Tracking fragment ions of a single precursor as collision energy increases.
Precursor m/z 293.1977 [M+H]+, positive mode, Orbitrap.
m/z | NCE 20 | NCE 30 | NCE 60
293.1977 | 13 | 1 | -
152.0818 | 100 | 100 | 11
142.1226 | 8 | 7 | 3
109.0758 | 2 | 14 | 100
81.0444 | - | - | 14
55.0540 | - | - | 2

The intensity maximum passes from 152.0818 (C7H10N3O+) at low energy to 109.0758 (C6H9N2+) at high energy.
1. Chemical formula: C15H24N4O2
2. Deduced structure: CCn1ccnc1CNC(=O)N1CC(C)(C)C2COCC21
